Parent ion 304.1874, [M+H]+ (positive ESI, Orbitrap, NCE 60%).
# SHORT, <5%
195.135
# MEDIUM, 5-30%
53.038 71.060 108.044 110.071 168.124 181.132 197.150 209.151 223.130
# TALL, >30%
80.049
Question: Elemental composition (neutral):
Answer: C14H21N7O
Question: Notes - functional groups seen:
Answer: amide; aniline nitrogen
Question: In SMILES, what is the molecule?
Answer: CN(C)c1nc(CNC(=O)Cn2cccc2)nc(N(C)C)n1
